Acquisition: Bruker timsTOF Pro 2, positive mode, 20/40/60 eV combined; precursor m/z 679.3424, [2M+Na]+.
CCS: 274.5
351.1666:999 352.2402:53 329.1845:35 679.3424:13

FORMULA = C15H20N8O
PRECURSOR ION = C30H40N16NaO2+
RDBE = 10
